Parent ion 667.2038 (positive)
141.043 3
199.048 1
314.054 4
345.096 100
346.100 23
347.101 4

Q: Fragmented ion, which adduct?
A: [2M+Na]+
Q: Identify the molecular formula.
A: C17H14N4O3
Q: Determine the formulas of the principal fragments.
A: 345.096 C17H14N4NaO3+; 314.054 C16H9N3NaO3+
Q: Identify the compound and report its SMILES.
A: CNC(=O)c1ccccc1NC(=O)c1cnc2ccccn2c1=O
Q: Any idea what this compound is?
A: N-[2-(methylcarbamoyl)phenyl]-4-oxo-4H-pyrido[1,2-a]pyrimidine-3-carboxamide
Q: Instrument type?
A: Bruker timsTOF Pro 2
Q: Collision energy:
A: 20/40/60 eV combined
Q: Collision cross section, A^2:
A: 244.0
